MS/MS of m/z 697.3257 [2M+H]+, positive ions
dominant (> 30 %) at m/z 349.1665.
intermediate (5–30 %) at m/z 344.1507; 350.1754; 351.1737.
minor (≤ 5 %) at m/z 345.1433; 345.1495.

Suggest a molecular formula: C20H20N4O2. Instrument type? Bruker timsTOF Pro 2. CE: 20 eV. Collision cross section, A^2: 258.2.
